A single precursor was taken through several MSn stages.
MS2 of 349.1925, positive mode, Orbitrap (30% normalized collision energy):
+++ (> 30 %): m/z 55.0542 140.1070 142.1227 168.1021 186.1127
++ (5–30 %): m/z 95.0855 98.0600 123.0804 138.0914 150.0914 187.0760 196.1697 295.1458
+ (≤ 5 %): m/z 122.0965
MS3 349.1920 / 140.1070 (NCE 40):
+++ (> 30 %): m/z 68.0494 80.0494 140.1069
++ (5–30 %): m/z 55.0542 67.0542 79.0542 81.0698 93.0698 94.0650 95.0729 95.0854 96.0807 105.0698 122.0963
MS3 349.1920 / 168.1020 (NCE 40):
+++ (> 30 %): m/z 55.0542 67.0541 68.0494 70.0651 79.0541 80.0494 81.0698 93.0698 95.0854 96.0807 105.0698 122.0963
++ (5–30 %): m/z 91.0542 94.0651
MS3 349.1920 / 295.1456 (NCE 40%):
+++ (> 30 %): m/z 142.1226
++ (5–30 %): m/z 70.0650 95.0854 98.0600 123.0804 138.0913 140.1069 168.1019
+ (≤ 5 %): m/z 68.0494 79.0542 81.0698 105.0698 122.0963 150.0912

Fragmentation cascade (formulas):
C19H26FN2O3+, minus C11H12FNO2 gives C8H14NO+
C19H26FN2O3+, minus C10H12FNO gives C9H14NO2+
C19H26FN2O3+, minus C4H6 gives C15H20FN2O3+
Ionization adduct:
[M+H]+
Provide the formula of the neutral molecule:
C19H25FN2O3
Can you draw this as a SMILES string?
O=C(Nc1cc(F)ccc1OCC1CC1)N1CCC(C2CCOC2)C1
